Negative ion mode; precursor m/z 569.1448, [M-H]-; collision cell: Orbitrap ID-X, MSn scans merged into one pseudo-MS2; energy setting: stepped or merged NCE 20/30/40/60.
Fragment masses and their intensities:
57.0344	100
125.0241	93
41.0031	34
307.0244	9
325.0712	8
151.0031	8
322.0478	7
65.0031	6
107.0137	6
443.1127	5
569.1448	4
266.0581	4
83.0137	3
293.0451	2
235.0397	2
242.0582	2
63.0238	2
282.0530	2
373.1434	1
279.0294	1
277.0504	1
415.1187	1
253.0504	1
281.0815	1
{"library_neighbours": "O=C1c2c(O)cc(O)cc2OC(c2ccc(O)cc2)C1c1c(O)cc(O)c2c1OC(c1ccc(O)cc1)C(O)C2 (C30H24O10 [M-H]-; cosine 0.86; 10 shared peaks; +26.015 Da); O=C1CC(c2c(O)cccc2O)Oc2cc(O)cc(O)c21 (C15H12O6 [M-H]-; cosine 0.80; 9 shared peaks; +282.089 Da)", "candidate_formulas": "C32H26O10 (-0.9 ppm), C16H25F2N10O9P (+1.6 ppm), C17H33ClF5N2O9P (-2.0 ppm), C17H33ClF6N4O4S2 (-2.7 ppm); 384 CHNOPSFCl formulas within 5 ppm", "formula": "C32H26O10", "class": "Flavonoids / Biflavonoids and polyflavonoids", "name": "(-)-CHAMAEJASMENIN B", "smiles": "COc1ccc(C2Oc3cc(O)cc(O)c3C(=O)C2C2C(=O)c3c(O)cc(O)cc3OC2c2ccc(OC)cc2)cc1", "main_family": "Thymelaeaceae"}
